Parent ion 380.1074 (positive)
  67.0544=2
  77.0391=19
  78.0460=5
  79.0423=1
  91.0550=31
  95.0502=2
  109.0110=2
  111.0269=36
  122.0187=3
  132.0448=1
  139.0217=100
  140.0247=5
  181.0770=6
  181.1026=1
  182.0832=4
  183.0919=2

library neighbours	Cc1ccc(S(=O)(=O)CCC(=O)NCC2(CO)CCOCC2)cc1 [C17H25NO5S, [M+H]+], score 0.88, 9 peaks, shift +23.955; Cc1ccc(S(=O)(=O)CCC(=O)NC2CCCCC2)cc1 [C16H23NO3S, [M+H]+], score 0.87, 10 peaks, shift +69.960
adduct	[M+H]+
formula	C20H17N3O3S
groups	sulfone; benzene ring; pyridine
smiles	Cc1ccc(S(=O)(=O)c2ccc(Cn3nc4ccccn4c3=O)cc2)cc1
instrument	Bruker timsTOF Pro 2
collision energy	60 eV
ccs	198.6
